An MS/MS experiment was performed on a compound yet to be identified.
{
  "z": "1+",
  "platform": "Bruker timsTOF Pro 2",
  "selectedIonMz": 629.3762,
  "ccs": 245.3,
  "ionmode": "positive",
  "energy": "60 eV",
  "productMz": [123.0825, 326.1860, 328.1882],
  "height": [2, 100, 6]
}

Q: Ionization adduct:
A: [2M+Na]+
Q: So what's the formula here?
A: C17H25N3O2
Q: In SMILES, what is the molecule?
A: O=C(NCc1ccc[nH]1)C1CC(=O)N(C2CCCCCC2)C1
